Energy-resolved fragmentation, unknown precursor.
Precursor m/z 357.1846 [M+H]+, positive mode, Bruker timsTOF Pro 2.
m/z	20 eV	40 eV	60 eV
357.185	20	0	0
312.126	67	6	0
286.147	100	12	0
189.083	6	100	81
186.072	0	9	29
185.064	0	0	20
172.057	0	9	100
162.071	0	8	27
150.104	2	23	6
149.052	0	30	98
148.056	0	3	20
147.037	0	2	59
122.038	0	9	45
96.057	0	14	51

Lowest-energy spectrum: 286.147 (C15H17FN5+) on top. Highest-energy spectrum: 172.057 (C11H7FN+) on top.
FRAGMENTS	312.126 C16H15FN5O+; 286.147 C15H17FN5+; 189.083 C11H10FN2+; 186.072 C12H9FN+; 185.064 C12H8FN+; 172.057 C11H7FN+; 162.071 C10H9FN+; 149.052 C8H6FN2+
FORMULA	C18H21FN6O
SMILES	CCNC(=O)Nc1c[nH]nc1C1CCCN(c2cccc(F)c2C#N)C1
